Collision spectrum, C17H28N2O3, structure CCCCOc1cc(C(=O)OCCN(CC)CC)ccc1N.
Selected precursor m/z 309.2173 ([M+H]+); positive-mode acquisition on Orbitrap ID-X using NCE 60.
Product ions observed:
# short
180.0658 [C9H10NO3+] 179.0579 [C9H9NO3+] 236.1287 [C13H18NO3+]
# medium
72.0805 [C4H10N+] 192.1021 [C11H14NO2+] 44.0494 [C2H6N+] 108.0442 [C6H6NO+] 80.0492 [C5H6N+]
# tall
136.0392 [C7H6NO2+] 100.1118 [C6H14N+]
